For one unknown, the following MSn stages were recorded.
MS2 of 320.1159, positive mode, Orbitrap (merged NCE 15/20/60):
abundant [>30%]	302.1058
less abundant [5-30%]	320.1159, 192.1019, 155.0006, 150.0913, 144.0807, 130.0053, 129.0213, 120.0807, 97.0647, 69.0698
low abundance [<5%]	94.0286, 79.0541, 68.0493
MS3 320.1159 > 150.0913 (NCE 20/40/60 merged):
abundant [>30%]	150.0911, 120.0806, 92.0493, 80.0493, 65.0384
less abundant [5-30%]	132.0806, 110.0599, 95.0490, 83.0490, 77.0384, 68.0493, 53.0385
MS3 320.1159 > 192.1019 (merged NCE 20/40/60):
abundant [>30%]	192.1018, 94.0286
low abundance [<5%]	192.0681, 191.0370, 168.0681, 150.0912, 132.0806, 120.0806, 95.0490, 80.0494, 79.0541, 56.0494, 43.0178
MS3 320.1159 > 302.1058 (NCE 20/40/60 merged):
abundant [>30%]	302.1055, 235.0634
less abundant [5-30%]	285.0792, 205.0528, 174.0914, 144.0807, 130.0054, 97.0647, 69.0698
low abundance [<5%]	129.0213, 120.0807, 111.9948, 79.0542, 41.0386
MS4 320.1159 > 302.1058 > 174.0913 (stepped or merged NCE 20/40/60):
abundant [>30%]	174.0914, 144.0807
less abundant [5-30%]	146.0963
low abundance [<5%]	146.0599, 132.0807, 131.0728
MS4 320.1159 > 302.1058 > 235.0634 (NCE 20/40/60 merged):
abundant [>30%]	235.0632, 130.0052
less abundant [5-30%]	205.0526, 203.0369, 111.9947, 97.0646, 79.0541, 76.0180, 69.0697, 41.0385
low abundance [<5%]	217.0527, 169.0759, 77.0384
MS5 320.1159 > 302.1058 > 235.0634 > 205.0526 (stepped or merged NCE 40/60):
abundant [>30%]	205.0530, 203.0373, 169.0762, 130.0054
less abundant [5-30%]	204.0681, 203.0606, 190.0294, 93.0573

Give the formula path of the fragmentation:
C16H19ClN3O2+ -(C7H7ClN2O)-> C9H12NO+
C16H19ClN3O2+ -(C5H5ClN2)-> C11H14NO2+
C16H19ClN3O2+ -(H2O)-> C16H17ClN3O+ -(C5H5ClN2)-> C11H12NO+
C16H19ClN3O2+ -(H2O)-> C16H17ClN3O+ -(C4H5N)-> C12H12ClN2O+ -(CH2O)-> C11H10ClN2+
adduct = [M+H]+
formula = C16H18ClN3O2
smiles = O=C(CC1(n2cccc2)CCOCC1)Nc1ccc(Cl)cn1
